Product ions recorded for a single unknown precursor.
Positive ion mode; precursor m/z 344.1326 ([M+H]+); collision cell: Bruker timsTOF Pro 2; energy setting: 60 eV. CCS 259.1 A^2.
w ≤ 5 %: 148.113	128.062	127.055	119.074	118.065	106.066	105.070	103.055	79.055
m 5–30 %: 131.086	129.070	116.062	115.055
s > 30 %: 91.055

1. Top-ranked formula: C19H21NO3S
2. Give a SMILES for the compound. C1CC1C(NC(=O)CS(=O)(=O)c1ccccc1C)c1ccccc1
